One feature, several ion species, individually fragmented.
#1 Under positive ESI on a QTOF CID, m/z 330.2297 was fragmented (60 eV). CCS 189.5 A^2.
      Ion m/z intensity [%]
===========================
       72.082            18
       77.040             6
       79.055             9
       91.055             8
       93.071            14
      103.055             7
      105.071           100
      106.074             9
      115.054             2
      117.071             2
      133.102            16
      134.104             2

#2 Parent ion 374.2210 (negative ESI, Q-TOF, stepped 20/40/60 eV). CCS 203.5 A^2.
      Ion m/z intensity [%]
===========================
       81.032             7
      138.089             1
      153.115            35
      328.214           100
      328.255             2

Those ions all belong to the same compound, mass 329.2224 from 330.2297 as [M+H]+, 329.2228 from 374.2210 as [M+HCOO]-.
Which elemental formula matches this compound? C18H27N5O. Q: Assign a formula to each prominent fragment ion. from the [M+H]+ precursor, 133.102 C10H13+, 93.071 C7H9+, 91.055 C7H7+, 79.055 C6H7+, 72.082 C4H10N+. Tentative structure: Cc1cccc(C(C)(C)NC(=O)Nc2cnn(CCN(C)C)c2)c1. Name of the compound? 3-{1-[2-(dimethylamino)ethyl]-1H-pyrazol-4-yl}-1-[2-(3-methylphenyl)propan-2-yl]urea.
